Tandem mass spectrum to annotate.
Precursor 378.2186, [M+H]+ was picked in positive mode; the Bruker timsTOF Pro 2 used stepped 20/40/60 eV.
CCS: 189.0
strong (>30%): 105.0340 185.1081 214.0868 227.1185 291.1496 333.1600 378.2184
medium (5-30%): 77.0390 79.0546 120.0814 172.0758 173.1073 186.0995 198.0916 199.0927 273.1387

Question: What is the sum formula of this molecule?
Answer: C23H27N3O2
Question: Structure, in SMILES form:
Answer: O=C(CCCc1ncc(-c2ccccc2)o1)Nc1cc(C)cc(CN(C)C)c1
